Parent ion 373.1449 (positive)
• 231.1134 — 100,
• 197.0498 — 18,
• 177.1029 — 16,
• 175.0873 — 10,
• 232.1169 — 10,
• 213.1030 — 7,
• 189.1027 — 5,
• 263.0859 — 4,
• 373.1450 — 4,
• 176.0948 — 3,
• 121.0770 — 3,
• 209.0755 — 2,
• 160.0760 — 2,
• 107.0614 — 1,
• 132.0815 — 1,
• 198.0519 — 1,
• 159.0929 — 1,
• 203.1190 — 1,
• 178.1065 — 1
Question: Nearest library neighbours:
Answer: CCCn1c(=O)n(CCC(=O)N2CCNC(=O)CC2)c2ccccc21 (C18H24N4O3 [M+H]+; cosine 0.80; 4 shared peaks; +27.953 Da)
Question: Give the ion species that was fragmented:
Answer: [M+H]+
Question: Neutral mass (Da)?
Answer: 372.1368
Question: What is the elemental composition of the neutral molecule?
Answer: C17H20N6O2S
Question: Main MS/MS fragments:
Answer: 263.0859 C13H15N2O2S+; 231.1134 C13H15N2O2+; 213.1030 C13H13N2O+; 197.0498 C7H9N4OS+; 189.1027 C11H13N2O+; 177.1029 C10H13N2O+; 175.0873 C10H11N2O+
Question: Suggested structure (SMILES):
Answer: O=C(CCSc1nnnn1C1CC1)Nc1ccc(N2CCCC2=O)cc1
Question: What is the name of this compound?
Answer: 3-[(1-cyclopropyl-1H-1,2,3,4-tetrazol-5-yl)sulfanyl]-N-[4-(2-oxopyrrolidin-1-yl)phenyl]propanamide
Question: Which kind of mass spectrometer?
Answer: Bruker timsTOF Pro 2
Question: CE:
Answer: stepped 20/40/60 eV
Question: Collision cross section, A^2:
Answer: 178.5
